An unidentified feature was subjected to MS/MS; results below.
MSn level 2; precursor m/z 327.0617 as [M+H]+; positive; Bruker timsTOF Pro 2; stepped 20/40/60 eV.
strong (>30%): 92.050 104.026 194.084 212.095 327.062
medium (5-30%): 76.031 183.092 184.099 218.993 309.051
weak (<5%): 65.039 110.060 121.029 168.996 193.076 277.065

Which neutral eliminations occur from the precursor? H2O (water) to 309.051. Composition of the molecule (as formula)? C14H12F2N2O3S. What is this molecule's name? 4-difluoromethanesulfonyl-N-(6-methylpyridin-2-yl)benzamide. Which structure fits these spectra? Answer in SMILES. Cc1cccc(NC(=O)c2ccc(S(=O)(=O)C(F)F)cc2)n1.
